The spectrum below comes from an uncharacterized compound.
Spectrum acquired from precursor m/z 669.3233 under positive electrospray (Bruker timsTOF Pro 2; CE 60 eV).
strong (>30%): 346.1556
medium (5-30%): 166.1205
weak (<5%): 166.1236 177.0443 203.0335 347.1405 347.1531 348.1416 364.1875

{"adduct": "[2M+Na]+", "fragments": "346.1556 C16H25N3NaO2S+, 166.1205 C8H17NNaO+", "formula": "C16H25N3O2S", "smiles": "CC(C)C1OCCC1CNC(=O)NC(c1nccs1)C1CC1"}
